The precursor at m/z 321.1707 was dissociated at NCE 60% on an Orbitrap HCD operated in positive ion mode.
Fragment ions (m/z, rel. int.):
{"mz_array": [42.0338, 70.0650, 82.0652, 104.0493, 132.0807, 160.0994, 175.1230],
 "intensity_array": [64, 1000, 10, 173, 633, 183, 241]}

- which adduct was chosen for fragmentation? [M+H]+
- Which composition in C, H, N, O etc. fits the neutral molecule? C19H20N4O
- Identify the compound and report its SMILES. c1ccc(-c2nnc(CN3CCN(c4ccccc4)CC3)o2)cc1
